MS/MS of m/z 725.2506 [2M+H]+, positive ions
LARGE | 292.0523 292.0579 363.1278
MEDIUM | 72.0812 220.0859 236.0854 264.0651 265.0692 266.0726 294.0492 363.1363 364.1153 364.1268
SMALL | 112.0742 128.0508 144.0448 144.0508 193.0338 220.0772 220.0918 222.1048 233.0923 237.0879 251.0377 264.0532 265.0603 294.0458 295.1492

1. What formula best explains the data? C20H18N4OS
2. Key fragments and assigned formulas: 363.1278 C20H19N4OS+; 292.0523 C16H10N3OS+; 112.0742 C6H10NO+; 72.0812 C4H10N+
3. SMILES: O=C(CSc1nc2ccccc2c2nc3ccccc3n12)N1CCCC1
4. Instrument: Bruker timsTOF Pro 2
5. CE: 60 eV
6. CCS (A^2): 253.5
